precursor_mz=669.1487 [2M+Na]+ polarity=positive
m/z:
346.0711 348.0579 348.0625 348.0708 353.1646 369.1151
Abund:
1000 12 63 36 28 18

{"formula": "C13H16F3NO3S", "instrument": "Bruker timsTOF Pro 2", "collision_energy": "20 eV", "ccs": "249.1"}
